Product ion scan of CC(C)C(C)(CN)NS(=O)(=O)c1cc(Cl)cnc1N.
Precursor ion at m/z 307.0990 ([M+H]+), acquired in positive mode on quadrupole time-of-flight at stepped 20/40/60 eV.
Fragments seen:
mz;I(rel);assignment
92.037;2;C5H4N2+
99.995;5;
100.113;100;C6H14N+
127.006;17;C5H4ClN2+
190.968;4;C5H4ClN2O2S+
207.995;18;C5H7ClN3O2S+
307.100;5;C11H20ClN4O2S+
